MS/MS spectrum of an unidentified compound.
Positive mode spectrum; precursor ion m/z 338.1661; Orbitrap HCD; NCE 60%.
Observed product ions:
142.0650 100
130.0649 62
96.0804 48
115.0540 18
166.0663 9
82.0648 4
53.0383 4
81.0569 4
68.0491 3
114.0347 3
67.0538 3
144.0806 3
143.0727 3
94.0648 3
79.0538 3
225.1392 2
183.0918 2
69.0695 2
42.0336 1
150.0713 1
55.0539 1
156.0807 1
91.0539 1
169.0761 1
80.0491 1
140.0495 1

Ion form [M+H]+; neutral M computed as 338.1661 - 1.0073 = 337.1588.
20 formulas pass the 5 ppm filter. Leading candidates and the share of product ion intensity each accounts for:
C20H20FN3O -0.6 ppm, 100%
C23H19N3 +2.7 ppm, 95%
C13H17F2N9 +3.9 ppm, 96%
C17H21F2N3O2 -4.0 ppm, 100%
C15H23N5O2S +4.7 ppm, 96%
Fragment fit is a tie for C20H20FN3O and C17H21F2N3O2. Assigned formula C20H20FN3O (-0.6 ppm, RDBE 12).
MS2 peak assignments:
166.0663 C9H9FNO+, loss of C11H12N2
142.0650 C10H8N+, loss of C10H13FN2O
130.0649 C9H8N+, loss of C11H13FN2O
114.0347 C5H5FNO+, loss of C15H16N2
96.0804 C6H10N+, loss of C14H11FN2O
82.0648 C5H8N+, loss of C15H13FN2O
81.0569 C5H7N+, loss of C15H14FN2O
68.0491 C4H6N+, loss of C16H15FN2O
53.0383 C4H5+, loss of C16H16FN3O
Note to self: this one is Fc1ccc(OCC2CCN(Cc3ccnc4ccccc34)C2)nc1, C20H20FN3O.
